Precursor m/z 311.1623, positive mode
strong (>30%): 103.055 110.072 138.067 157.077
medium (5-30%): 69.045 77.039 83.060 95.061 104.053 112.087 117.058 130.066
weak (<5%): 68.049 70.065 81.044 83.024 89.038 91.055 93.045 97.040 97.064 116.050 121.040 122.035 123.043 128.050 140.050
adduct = [M+H]+
neutral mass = 310.1542
formula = C16H18N6O
fragments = 157.077 C10H9N2+; 138.067 C6H8N3O+; 112.087 C5H10N3+; 110.072 C5H8N3+; 69.045 C3H5N2+
diagnostic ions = 77.039 = phenyl
rdbe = 11
smiles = Cc1cc(NC(=O)NCc2ncc(-c3ccccc3)[nH]2)nn1C
instrument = Bruker timsTOF Pro 2
collision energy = 60 eV
ccs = 181.9
